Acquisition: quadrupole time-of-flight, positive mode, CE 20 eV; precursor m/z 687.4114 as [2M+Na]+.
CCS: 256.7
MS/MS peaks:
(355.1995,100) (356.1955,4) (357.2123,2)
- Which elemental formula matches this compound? C19H28N2O3
- Precursor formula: C38H56N4NaO6+
- Which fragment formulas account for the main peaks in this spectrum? 355.1995 C19H28N2NaO3+
